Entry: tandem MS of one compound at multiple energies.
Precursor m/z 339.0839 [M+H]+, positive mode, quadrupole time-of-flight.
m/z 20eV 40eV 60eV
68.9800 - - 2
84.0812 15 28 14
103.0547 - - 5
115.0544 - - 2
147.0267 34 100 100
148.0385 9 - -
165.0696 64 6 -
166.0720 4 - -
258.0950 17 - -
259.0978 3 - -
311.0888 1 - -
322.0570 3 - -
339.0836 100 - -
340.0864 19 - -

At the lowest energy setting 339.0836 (C15H19N2O3S2+) is the base peak; at the highest, 147.0267 (C9H7S+) is.
Formula	C15H18N2O3S2
Smiles	NS(=O)(=O)C1CCCN(C(=O)Cc2csc3ccccc23)C1
